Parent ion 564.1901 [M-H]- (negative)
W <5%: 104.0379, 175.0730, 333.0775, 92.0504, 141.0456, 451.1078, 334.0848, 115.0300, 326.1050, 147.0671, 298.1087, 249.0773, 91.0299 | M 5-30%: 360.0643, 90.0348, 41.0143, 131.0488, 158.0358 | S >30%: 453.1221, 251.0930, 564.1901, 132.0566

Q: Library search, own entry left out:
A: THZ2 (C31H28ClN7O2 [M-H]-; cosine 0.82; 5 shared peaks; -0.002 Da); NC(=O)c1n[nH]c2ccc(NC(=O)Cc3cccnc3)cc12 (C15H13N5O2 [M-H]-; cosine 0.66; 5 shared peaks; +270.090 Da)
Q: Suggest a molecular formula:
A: C31H28ClN7O2
Q: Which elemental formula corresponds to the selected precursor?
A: C31H27ClN7O2-
Q: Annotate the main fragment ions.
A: 453.1221 C25H18ClN6O-, 104.0379 C6H4N2-, 90.0348 C6H4N-
Q: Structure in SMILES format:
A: CN(C)CC=CC(=O)Nc1ccc(C(=O)Nc2cccc(Nc3ncc(Cl)c(-c4c[nH]c5ccccc45)n3)c2)cc1
Q: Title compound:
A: THZ1
Q: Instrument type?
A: Orbitrap ID-X, MSn scans merged into one pseudo-MS2
Q: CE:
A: NCE 20/40/45/60 merged
